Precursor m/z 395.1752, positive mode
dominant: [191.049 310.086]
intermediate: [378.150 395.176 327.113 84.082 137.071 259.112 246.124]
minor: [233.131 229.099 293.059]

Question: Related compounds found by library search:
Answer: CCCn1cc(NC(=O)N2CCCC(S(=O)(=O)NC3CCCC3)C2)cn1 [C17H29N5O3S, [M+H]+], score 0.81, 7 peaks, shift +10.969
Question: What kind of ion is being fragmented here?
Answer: [M+H]+
Question: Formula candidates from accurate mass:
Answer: C18H26N4O4S (+1.1 ppm), C25H27ClO2 (-5.2 ppm), C21H22N4O4 (+9.7 ppm); 110 CHNOPSFCl formulas within 10 ppm
Question: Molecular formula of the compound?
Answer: C18H26N4O4S
Question: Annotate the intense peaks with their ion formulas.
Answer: 378.150 C18H24N3O4S+; 327.113 C13H19N4O4S+; 310.086 C13H16N3O4S+; 259.112 C11H19N2O3S+; 246.124 C13H16N3O2+; 233.131 C10H21N2O2S+; 137.071 C7H9N2O+; 84.082 C5H10N+
Question: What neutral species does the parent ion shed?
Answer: H3N (ammonia) to 378.150
Question: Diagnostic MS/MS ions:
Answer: 84.082 = tetrahydropyridinium (piperidine type)
Question: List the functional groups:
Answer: amide, sulfonamide, urea, benzene ring, piperidine
Question: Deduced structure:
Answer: NC(=O)c1cccc(NC(=O)N2CCCC(S(=O)(=O)NC3CCCC3)C2)c1
Question: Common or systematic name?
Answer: N-(3-carbamoylphenyl)-3-(cyclopentylsulfamoyl)piperidine-1-carboxamide
Question: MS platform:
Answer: Bruker timsTOF Pro 2
Question: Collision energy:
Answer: 20 eV
Question: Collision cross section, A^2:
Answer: 196.3
